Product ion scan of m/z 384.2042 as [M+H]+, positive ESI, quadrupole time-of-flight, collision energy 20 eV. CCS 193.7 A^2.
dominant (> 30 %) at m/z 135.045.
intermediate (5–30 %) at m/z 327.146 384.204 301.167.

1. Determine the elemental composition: C20H25N5O3
2. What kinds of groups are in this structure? amide, methoxy, urea, benzene ring, piperidine, pyrazole
3. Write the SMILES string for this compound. COc1ccc(C(=O)Nc2c[nH]nc2C2CCCN(C(=O)NC3CC3)C2)cc1
4. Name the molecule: N-cyclopropyl-3-[4-(4-methoxybenzamido)-1H-pyrazol-3-yl]piperidine-1-carboxamide
